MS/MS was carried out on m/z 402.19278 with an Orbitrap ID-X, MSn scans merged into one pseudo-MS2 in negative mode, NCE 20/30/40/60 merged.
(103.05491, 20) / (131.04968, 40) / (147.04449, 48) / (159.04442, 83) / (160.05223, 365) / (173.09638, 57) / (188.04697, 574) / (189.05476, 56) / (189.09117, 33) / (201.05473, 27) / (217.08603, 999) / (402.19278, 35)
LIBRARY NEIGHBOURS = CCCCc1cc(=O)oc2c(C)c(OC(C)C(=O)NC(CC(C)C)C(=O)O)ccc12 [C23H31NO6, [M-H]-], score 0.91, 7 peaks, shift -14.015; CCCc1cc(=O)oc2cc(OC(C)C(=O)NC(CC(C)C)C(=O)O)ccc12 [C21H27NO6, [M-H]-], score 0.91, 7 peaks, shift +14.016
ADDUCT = [M-H]-
FORMULA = C22H29NO6
SMILES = c12ccc(OC(C)C(=O)NC(C(=O)O)C(C)CC)c(C)c1oc(=O)cc2CCC
NAME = EiM07-16925
